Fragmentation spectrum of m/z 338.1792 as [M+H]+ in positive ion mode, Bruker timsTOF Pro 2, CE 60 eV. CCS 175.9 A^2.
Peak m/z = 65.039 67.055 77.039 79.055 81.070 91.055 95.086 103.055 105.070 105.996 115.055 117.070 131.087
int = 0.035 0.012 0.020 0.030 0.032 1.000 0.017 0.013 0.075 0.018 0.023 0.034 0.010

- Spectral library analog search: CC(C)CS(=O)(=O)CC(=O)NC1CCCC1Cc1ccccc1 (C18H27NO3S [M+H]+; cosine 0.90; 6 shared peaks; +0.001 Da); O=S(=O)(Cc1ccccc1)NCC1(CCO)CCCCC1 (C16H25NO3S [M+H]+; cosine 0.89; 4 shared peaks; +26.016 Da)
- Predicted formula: C18H27NO3S
- MS2 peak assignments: 117.070 C9H9+; 105.070 C8H9+; 91.055 C7H7+; 81.070 C6H9+; 65.039 C5H5+
- Do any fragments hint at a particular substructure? 91.055 = benzyl/tropylium
- Structure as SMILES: CC(C)S(=O)(=O)CC(=O)NC1CCCCC1Cc1ccccc1
- Which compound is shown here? N-(2-benzylcyclohexyl)-2-(propane-2-sulfonyl)acetamide
